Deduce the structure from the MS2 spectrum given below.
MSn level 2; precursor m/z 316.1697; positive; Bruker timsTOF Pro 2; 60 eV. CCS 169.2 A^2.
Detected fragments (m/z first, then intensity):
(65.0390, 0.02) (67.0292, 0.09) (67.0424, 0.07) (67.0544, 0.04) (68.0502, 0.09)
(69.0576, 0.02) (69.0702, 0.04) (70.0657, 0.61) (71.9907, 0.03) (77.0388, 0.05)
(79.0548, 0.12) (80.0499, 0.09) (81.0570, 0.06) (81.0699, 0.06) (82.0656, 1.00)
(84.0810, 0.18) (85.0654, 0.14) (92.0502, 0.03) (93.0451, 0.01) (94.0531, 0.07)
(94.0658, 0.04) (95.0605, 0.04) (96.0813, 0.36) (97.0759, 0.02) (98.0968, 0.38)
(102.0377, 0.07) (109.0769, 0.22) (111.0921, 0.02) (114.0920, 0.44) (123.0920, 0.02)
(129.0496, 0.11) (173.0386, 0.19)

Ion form [M+H]+; neutral M computed as 316.1697 - 1.0073 = 315.1624.
Exam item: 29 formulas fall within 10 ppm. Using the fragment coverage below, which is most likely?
C12H19F2N7O +1.6 ppm, 96%
C14H25N3O3S +2.4 ppm, 100%
C14H22FN3O4 +9.5 ppm, 92%
C11H21N7O4 -9.8 ppm, 92%
The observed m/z 102.0377 matches C4H8NS+, which is contained in C14H25N3O3S and absent from C12H19F2N7O.
Top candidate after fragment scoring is C14H25N3O3S at +2.4 ppm with RDBE 4.
Sub-formulas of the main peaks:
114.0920 C6H12NO+, loss of C8H14N2O2S
109.0769 C6H9N2+, loss of C8H17NO3S
98.0968 C6H12N+, loss of C8H14N2O3S
96.0813 C6H10N+, loss of C8H16N2O3S
84.0810 C5H10N+, loss of C9H16N2O3S; tetrahydropyridinium (piperidine type)
82.0656 C5H8N+, loss of C9H18N2O3S
70.0657 C4H8N+, loss of C10H18N2O3S
Which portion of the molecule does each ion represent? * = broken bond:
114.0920 *OCC1CCCN(*)C1
109.0769 *c1c[nH]c(C(C)C)n1
98.0968 *CC1CCCN(*)C1
96.0813 *CC1CCCN(*)C1
Everything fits 3-(ethoxymethyl)-1-{[2-(propan-2-yl)-1H-imidazol-4-yl]sulfonyl}piperidine, C14H25N3O3S, SMILES CCOCC1CCCN(S(=O)(=O)c2c[nH]c(C(C)C)n2)C1.
Stereo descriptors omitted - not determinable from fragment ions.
